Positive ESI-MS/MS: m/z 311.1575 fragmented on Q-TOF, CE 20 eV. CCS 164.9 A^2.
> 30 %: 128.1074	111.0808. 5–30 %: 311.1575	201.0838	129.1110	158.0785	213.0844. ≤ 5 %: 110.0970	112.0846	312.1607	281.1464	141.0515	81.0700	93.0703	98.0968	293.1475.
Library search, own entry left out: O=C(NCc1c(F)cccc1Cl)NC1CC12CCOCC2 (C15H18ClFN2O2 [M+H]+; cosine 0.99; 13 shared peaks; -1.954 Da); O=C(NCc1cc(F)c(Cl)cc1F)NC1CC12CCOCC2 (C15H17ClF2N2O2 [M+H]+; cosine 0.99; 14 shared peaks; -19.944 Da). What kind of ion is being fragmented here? [M+H]+. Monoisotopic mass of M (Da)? 310.1493. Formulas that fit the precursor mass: C11H18N8O3 (+0.1 ppm), C16H20F2N2O2 (+3.0 ppm), C11H20F6N2O (+7.2 ppm); 28 CHNOPSFCl formulas within 10 ppm. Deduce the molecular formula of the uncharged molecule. C16H20F2N2O2. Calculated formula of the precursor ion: C16H21F2N2O2+. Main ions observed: 213.0844 C10H11F2N2O+; 201.0838 C9H11F2N2O+; 158.0785 C8H10F2N+; 128.1074 C7H14NO+; 111.0808 C7H11O+; 110.0970 C7H12N+. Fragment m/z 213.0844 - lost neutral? C6H10O. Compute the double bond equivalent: 7. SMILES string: O=C(NCCc1cccc(F)c1F)NC1CC12CCOCC2.
